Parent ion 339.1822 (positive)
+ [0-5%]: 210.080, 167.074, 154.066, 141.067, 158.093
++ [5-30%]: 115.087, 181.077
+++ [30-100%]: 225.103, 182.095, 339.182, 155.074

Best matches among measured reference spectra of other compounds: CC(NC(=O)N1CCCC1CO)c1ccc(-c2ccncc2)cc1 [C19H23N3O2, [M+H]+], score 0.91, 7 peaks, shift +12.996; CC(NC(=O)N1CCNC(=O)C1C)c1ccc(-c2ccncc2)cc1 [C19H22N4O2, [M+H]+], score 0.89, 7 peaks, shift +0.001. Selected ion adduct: [M+H]+. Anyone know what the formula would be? C19H22N4O2. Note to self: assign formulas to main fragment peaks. 225.103 C14H13N2O+, 210.080 C13H10N2O+, 181.077 C12H9N2+, 155.074 C11H9N+, 115.087 C5H11N2O+. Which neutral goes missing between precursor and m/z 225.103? C5H10N2O. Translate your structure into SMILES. CC(=O)NC1CN(C(=O)NC(C)c2ccc(-c3ccncc3)cc2)C1. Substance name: 3-acetamido-N-{1-[4-(pyridin-4-yl)phenyl]ethyl}azetidine-1-carboxamide. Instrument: Bruker timsTOF Pro 2. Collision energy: 20/40/60 eV combined. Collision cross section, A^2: 194.0.
